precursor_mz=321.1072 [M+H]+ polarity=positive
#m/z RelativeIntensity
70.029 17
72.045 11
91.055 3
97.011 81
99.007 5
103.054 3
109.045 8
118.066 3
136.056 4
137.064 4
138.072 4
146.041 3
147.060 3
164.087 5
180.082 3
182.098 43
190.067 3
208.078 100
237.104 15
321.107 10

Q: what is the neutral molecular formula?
C16H17FN2O2S
Formula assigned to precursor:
C16H18FN2O2S+
Which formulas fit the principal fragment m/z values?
237.104 C12H14FN2O2+; 208.078 C11H11FNO2+; 182.098 C10H13FNO+; 164.087 C10H11FN+; 109.045 C7H6F+; 97.011 C5H5S+; 72.045 C3H6NO+; 70.029 C3H4NO+
Interpret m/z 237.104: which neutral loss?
C4H4S
Which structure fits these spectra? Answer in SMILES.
c1ccc(CNC(=O)N2CCOC(c3cccc(F)c3)C2)s1
Assigned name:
2-(3-fluorophenyl)-N-[(thiophen-2-yl)methyl]morpholine-4-carboxamide
MS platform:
Bruker timsTOF Pro 2
Collision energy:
20/40/60 eV combined
Collision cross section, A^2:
175.1
